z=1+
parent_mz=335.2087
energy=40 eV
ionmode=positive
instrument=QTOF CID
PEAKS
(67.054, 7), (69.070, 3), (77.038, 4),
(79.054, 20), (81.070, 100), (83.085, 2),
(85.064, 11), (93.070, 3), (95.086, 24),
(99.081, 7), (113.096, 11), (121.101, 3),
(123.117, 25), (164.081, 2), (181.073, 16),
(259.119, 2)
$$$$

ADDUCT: [M+H]+
NEUTRAL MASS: 334.2005
PRECURSOR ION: C17H27N4O3+
FRAGMENTS: 181.073 C7H9N4O2+, 123.117 C9H15+, 113.096 C7H13O+, 95.086 C7H11+, 85.064 C5H9O+, 81.070 C6H9+, 79.054 C6H7+, 67.054 C5H7+
FORMULA: C17H26N4O3
RDBE: 7
SMILES: CCC1(CC)C(Nc2c(C#N)c(=O)n(C)c(=O)n2C)C(C)C1OC
